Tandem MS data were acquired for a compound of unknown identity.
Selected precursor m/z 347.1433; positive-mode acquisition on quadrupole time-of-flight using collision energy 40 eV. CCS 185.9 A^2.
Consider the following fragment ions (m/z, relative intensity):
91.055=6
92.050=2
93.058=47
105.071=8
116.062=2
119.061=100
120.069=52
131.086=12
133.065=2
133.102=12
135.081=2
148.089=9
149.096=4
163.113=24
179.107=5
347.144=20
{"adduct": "[M+H]+", "formula": "C18H22N2O3S", "smiles": "COc1cc(C)c(S(=O)(=O)N2CCc3cnccc32)cc1C(C)C"}
